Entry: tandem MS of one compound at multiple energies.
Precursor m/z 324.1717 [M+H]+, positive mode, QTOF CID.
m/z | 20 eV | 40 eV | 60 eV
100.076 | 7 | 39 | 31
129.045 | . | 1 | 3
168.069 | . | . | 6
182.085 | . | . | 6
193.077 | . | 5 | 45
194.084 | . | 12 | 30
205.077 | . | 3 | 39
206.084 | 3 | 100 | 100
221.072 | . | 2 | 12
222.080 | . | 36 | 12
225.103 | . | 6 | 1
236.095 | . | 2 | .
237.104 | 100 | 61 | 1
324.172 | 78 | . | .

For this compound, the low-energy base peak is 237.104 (C15H13N2O+) and the high-energy base peak is 206.084 (C14H10N2+).
- Formula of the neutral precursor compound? C19H21N3O2
- Top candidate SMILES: COc1ccc(-n2c(CN3CCOCC3)nc3ccccc32)cc1
- What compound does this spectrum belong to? 1-(4-methoxyphenyl)-2-[(morpholin-4-yl)methyl]-1H-1,3-benzodiazole
